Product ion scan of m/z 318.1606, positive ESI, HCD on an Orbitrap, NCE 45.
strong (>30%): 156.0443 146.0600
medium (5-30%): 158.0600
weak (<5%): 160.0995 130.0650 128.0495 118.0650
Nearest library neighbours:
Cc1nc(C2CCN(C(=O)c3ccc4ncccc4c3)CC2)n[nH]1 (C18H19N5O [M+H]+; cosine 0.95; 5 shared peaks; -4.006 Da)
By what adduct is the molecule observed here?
[M+H]+
So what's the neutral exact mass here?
317.1528
Neutral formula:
C20H19N3O
Which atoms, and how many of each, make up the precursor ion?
C20H20N3O+
Structure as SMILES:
C1CN(C(=O)c2cncc3ccccc23)CCN1c1ccccc1
